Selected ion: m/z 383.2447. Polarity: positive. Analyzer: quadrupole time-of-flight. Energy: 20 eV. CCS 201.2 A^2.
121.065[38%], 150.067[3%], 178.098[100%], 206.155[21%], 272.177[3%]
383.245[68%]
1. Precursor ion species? [M+H]+
2. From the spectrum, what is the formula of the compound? C22H30N4O2
3. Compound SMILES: COc1ccc(CN(C(=O)Nc2cc(C3CCC3)nn2C)C(C)C2CC2)cc1
